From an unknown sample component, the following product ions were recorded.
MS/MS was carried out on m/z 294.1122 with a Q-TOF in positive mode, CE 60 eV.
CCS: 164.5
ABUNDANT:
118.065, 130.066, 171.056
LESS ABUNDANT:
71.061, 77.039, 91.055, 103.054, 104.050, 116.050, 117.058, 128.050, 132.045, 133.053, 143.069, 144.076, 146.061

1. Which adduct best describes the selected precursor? [M+H]+
2. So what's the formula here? C13H16ClN5O
3. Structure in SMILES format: c1(C(=O)N(CC)c2cccc(Cl)c2)cn(CCN)nn1
